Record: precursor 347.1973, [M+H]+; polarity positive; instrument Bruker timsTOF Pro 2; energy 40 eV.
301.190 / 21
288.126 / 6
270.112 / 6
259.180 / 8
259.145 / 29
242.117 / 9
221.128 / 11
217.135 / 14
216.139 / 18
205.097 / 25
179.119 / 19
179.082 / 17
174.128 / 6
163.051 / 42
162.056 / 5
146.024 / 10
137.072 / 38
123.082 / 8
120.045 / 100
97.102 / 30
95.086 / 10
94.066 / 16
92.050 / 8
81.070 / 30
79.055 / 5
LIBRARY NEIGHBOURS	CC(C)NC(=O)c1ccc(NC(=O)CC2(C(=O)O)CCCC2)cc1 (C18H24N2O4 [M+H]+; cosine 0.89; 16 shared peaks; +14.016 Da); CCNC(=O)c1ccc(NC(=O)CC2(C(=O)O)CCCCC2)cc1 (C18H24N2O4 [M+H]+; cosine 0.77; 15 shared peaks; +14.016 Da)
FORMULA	C19H26N2O4
SMILES	O=C(NC(C)C)c1ccc(NC(=O)CC2(C(=O)O)CCCCC2)cc1
